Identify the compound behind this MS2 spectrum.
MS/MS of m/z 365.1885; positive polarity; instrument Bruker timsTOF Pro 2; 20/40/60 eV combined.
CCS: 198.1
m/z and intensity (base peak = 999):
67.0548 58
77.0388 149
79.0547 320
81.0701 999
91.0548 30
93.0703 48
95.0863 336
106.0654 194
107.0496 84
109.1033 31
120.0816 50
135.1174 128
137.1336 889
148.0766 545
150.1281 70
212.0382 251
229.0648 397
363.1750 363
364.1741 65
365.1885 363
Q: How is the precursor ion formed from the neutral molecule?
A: [M+H]+
Q: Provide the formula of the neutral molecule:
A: C19H28N2O3S
Q: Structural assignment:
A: CC(=O)Nc1cc(S(=O)(=O)NC2C3(C)CCC(C3)C2(C)C)ccc1C
